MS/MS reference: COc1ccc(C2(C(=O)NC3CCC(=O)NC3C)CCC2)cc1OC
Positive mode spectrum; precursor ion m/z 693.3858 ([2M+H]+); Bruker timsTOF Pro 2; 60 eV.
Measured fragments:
>30%	191.1075
5-30%	163.0760, 202.0859, 347.1968
<5%	133.0860, 149.0601
CCS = 252.4
